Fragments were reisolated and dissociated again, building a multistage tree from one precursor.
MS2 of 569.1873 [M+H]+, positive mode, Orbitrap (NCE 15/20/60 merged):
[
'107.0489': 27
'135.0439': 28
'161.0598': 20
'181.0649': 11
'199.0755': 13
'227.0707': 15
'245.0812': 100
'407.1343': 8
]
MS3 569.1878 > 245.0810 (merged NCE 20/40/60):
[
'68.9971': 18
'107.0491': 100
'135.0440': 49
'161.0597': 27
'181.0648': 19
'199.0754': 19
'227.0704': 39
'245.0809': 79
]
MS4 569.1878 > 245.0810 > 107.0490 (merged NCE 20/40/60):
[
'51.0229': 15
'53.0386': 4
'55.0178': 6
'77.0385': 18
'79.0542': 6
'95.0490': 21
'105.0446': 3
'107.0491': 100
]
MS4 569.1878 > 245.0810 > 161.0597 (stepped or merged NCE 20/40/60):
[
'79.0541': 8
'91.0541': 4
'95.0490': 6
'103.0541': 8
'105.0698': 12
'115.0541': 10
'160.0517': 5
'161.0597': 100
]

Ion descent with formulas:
C26H33O14+ -(C12H20O10)-> C14H13O4+ -(C7H6O3)-> C7H7O+
C26H33O14+ -(C12H20O10)-> C14H13O4+ -(C4H4O2)-> C10H9O2+
1. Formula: C26H32O14
2. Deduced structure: C1(O)C(O)C(CO)OC(Oc2ccc(C=Cc3cc(O)cc(OC4OC(CO)C(O)C(O)C4O)c3)c(O)c2)C1O
3. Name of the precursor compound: Mulberroside A
